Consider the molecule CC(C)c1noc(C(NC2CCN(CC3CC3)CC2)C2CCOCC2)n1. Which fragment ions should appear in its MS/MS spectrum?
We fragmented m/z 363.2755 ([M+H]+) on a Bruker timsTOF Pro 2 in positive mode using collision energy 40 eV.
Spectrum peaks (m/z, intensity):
m/z	intensity	Ion
81.070	3	C6H9+
82.065	4	C5H8N+
84.081	29	C5H10N+
97.065	3	C6H9O+
110.097	64	C7H12N+
136.112	8	C9H14N+
138.128	100	C9H16N+
142.123	13	C8H16NO+
154.123	7	C9H16NO+
166.123	2	C10H16NO+
168.139	6	C10H18NO+
196.171	2	C12H22NO+
197.167	8	C11H21N2O+
226.156	2	C11H20N3O2+
251.214	11	C15H27N2O+
363.277	13	C20H35N4O2+
CCS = 190.3
